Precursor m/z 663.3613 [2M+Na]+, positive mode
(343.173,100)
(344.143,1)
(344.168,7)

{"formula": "C16H24N4O3", "instrument": "Bruker timsTOF Pro 2", "collision_energy": "20 eV"}
